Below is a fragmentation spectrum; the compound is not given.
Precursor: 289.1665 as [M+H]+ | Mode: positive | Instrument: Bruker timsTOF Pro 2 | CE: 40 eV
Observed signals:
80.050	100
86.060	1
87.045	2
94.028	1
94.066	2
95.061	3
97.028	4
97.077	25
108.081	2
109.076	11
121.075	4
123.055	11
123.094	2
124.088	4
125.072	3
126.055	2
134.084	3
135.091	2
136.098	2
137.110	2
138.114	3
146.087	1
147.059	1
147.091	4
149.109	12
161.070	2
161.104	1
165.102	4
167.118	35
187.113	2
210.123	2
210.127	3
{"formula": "C15H20N4O2", "smiles": "C1(c2cnn(C)c2C)OCCC1C(=O)NCc1ccc[nH]1"}
